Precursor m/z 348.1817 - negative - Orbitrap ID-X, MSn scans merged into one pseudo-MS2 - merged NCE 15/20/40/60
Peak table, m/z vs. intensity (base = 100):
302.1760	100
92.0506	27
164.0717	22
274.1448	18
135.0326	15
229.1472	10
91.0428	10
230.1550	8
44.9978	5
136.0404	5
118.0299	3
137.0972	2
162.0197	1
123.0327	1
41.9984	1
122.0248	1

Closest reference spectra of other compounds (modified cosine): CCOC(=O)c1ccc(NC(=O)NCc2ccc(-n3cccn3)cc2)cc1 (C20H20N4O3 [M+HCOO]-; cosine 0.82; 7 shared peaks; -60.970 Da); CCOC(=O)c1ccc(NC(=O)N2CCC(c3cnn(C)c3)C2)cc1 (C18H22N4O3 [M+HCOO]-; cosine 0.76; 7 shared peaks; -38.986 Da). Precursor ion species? [M+HCOO]-. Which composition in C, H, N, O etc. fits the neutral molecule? C18H25NO3. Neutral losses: CH2O2 (formic acid from the adduct) to 302.1760. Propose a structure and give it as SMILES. CCOC(=O)c1ccc(NC(=O)CCC2CCCCC2)cc1. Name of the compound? ethyl 4-[(3-cyclohexylpropanoyl)amino]benzoate.
